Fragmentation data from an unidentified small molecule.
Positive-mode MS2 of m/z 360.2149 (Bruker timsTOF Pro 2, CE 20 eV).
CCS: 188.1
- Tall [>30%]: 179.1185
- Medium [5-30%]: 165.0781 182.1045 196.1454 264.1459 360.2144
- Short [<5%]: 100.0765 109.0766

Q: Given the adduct [M+H]+, what is the neutral mass? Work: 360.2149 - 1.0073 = 359.2076 Da.
35 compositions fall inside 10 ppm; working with C17H25N7O2 (+1.8 ppm; RDBE 9).
Fragments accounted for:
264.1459 C12H18N5O2+, loss of C5H8N2
196.1454 C10H18N3O+, loss of C7H8N4O
182.1045 C7H12N5O+, loss of C10H14N2O
179.1185 C10H15N2O+, loss of C7H11N5O
165.0781 C7H9N4O+, loss of C10H17N3O
Fragments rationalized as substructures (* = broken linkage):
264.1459 *C1OCCCC1NC(=O)Nc1cnc(N(C)C)nc1
196.1454 *NC1CCCOC1c1cnn(CC)c1
182.1045 *NC(=O)Nc1cnc(N(C)C)nc1
179.1185 *C1CCCOC1c1cnn(CC)c1
Taken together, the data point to CCn1cc(C2OCCCC2NC(=O)Nc2cnc(N(C)C)nc2)cn1 (C17H25N7O2).
